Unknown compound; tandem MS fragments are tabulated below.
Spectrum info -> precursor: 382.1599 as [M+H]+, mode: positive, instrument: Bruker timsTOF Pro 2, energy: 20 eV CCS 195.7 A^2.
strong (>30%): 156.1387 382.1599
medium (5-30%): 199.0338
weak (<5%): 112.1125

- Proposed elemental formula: C18H24FN3O3S
- Putative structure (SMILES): COc1cc(F)cc2sc(NC(=O)C(NC3CCOCC3)C(C)C)nc12
